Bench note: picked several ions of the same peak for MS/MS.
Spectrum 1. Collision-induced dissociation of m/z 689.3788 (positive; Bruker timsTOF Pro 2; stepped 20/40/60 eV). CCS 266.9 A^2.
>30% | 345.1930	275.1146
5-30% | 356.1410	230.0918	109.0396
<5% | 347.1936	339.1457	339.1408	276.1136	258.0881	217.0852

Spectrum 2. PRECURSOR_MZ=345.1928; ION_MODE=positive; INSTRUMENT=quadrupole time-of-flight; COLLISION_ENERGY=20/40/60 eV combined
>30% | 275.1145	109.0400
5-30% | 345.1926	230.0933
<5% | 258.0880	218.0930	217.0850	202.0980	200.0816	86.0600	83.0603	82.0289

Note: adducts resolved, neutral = 344.1858 from 689.3788 as [2M+H]+; 344.1855 from 345.1928 as [M+H]+.
Deduce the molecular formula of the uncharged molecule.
C18H24N4O3
Assign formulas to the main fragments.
from the [2M+H]+ precursor, 345.1930 C18H25N4O3+, 275.1146 C13H15N4O3+, 258.0881 C13H12N3O3+, 230.0918 C12H12N3O2+, 109.0396 C5H5N2O+
Structure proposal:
CC(C)C(C)NC(=O)COc1ccc(NC(=O)c2cnn(C)c2)cc1
